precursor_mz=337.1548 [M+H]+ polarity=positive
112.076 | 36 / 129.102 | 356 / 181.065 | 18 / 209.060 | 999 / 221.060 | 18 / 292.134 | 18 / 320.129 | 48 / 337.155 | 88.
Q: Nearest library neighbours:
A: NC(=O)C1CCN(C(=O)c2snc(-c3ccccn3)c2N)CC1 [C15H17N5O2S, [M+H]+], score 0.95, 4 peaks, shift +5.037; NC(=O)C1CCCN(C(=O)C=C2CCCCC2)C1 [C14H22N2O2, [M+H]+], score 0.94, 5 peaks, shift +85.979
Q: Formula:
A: C20H20N2O3
Q: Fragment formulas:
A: 320.129 C20H18NO3+, 209.060 C14H9O2+, 129.102 C6H13N2O+, 112.076 C6H10NO+
Q: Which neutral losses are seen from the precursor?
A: H3N (ammonia) to 320.129
Q: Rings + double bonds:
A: 12
Q: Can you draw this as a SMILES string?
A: C1CC(C(N)=O)CN(C(=O)Cc2cc3c(ccc4ccccc43)o2)C1
Q: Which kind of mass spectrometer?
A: Orbitrap ID-X
Q: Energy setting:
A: 20% (normalized)
